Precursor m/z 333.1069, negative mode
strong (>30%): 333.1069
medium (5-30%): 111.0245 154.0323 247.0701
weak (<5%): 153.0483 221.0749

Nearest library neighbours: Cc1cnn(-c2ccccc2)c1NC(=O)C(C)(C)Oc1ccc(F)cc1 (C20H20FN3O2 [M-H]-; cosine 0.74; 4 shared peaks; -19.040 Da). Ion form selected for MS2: [M-H]-. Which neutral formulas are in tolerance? C9H23N2O9P (+0.2 ppm), C12H20ClFN6S (-0.3 ppm), C19H20ClFO2 (+1.8 ppm), C17H19FN2O2S (-2.8 ppm), C11H24ClFN2O4S (+3.7 ppm); 37 CHNOPSFCl formulas within 5 ppm. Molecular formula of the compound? C17H19FN2O2S. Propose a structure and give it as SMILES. CCC(Oc1ccc(F)cc1)C(=O)Nc1nc2c(s1)CCCC2. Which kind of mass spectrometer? Orbitrap ID-X. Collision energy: NCE 20%.
